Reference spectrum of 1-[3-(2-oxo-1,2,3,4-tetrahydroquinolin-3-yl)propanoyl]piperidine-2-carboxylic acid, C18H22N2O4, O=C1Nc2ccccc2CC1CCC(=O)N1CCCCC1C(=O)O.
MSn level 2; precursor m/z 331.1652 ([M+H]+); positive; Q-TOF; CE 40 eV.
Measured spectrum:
HIGH: 174.092 | MID: 132.045 / 146.061 / 146.097 / 158.061 / 202.087 | LOW: 84.081 / 118.066 / 130.087
